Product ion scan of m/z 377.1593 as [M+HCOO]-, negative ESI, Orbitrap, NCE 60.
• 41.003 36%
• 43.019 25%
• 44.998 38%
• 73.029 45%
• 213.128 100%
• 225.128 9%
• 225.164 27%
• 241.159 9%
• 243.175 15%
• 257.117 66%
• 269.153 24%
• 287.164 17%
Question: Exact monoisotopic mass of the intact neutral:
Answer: 332.1624
Question: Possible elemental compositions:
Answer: C9H26Cl2N8O (+1.3 ppm), C13H17FN10 (-3.2 ppm), C19H24O5 (-3.8 ppm), C10H26FN4O5P (-4.2 ppm); 23 CHNOPSFCl formulas within 5 ppm
Question: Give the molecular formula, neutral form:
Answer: C19H24O5
Question: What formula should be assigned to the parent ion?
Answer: C20H25O7-
Question: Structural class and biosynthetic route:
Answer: Terpenoids; Diterpenoids; Gibberellins
Question: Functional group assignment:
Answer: carboxylic acid; lactone; alcohol
Question: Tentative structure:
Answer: C=C1CC23CC1CCC2C12CCC(O)C(C)(C(=O)O1)C2C3C(=O)O
Question: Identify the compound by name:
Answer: Gibberellin A4
